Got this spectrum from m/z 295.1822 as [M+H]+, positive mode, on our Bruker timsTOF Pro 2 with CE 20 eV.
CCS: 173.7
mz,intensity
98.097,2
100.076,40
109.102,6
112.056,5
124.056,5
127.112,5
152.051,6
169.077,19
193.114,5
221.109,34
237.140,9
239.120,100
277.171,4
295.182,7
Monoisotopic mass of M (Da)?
294.1744
Precursor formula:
C16H24FN2O2+
Which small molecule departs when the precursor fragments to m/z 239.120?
C4H8
Anyone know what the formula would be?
C16H23FN2O2
Output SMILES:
C(NC1CC(C)(C)OC1(C)C)C(=O)Nc1ccccc1F
